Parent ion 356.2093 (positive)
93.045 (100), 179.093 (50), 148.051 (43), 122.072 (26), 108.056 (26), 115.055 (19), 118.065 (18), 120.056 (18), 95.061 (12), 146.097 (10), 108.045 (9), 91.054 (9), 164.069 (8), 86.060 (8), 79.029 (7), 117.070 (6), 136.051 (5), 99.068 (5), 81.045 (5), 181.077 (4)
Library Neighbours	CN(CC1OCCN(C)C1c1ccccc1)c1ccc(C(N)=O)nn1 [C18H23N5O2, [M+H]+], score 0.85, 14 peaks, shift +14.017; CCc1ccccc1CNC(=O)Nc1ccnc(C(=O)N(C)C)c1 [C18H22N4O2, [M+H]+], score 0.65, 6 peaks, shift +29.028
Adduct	[M+H]+
Neutral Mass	355.2008
Candidate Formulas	C17H30N3O3P (-1.3 ppm), C10H27FN9O2P (+3.1 ppm), C19H25N5O2 (+3.4 ppm), C11H30ClN9S (-3.7 ppm); 31 CHNOPSFCl formulas within 10 ppm
Formula	C19H25N5O2
Precursor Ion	C19H26N5O2+
Smiles	CNC(=O)c1ccc(N(C)CC2OCCN(C)C2c2ccccc2)nn1
Instrument	Bruker timsTOF Pro 2
Collision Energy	60 eV
Ccs	187.4
